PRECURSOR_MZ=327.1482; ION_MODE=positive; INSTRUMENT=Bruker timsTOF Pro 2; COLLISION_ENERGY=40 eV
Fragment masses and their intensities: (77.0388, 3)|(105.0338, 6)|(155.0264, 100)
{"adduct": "[M+H]+", "candidate_formulas": "C13H24ClFN2O4 (+0.2 ppm), C16H23ClN2O3 (+3.7 ppm), C12H27N2O4PS (-6.1 ppm), C19H19FN2O2 (-6.5 ppm), C14H27FO3S2 (+7.2 ppm); 45 CHNOPSFCl formulas within 10 ppm", "formula": "C16H23ClN2O3", "precursor_ion": "C16H24ClN2O3+", "diagnostic_ions": "77.0388 = phenyl", "smiles": "CNC(=O)C1(COC)CCCN1Cc1ccc(OC)c(Cl)c1"}
